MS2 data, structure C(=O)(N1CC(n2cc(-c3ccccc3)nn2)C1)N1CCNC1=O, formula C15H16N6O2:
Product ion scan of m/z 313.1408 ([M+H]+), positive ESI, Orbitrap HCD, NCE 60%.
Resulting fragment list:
mz_array <- c(56.049, 70.028, 82.028, 91.054, 116.049, 129.070, 131.045, 156.081)
intensity_array <- c(100, 35, 3, 4, 11, 5, 8, 6)
assignment <- c("C3H6N+", "C3H4NO+", "C4H4NO+", NA, NA, NA, NA, NA)
